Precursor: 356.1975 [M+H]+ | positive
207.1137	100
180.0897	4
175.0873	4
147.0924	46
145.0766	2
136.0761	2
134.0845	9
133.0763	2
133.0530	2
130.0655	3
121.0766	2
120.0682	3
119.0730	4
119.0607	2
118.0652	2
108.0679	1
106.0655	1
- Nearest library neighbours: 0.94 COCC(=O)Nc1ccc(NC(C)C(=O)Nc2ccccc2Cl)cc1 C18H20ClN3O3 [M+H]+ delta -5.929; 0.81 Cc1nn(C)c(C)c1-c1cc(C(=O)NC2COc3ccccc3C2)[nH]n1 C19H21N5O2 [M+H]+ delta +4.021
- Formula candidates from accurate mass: C20H25N3O3 (+1.8 ppm), C13H30FN5OS2 (+7.4 ppm), C13H30N3O6P (+8.4 ppm), C16H21N9O (+9.3 ppm), C8H22F5N9O (+9.8 ppm); 45 CHNOPSFCl formulas within 10 ppm
- Formula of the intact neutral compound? C20H25N3O3
- Best-matching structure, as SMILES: COCC(=O)Nc1ccc(NC(C)C(=O)Nc2cc(C)ccc2C)cc1
- Instrument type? Bruker timsTOF Pro 2
- Collision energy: 40 eV
- Collision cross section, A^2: 200.8
